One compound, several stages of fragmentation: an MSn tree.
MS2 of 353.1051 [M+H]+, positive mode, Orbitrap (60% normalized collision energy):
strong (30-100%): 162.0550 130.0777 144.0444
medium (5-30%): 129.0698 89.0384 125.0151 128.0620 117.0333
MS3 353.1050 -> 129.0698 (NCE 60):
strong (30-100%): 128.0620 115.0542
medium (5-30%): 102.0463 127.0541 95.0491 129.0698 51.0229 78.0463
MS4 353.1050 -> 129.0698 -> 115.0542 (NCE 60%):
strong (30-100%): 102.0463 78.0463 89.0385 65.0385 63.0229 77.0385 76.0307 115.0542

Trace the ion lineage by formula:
C20H18ClN2O2+ -(C10H9ClN2O2)-> C10H9+ -(CH2)-> C9H7+
Question: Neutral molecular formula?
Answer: C20H17ClN2O2
Question: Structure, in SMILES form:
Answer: O=C(NC1CC(c2cccc(Cl)c2)C1)c1cc2ccccc2c(=O)[nH]1
